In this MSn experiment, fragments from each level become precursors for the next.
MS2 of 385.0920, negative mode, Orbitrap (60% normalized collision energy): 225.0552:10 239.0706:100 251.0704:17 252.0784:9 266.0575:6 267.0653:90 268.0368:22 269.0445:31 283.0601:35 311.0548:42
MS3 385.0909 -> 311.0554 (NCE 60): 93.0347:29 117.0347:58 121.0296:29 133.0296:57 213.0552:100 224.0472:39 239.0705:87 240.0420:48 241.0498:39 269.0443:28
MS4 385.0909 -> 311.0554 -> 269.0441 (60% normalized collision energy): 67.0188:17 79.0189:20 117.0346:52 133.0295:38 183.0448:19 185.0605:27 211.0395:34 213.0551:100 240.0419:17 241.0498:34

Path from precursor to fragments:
C20H17O8- -(C3H6O2)-> C17H11O6- -(C2H2O)-> C15H9O5-
{"adduct": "[M-H]-", "formula": "C20H18O8", "class": "Benzene and substituted derivatives / Biphenyls and derivatives", "smiles": "COc1c(C2=CC(=O)CC(OC)C(=O)O2)cc(O)c(-c2ccc(O)cc2)c1O"}
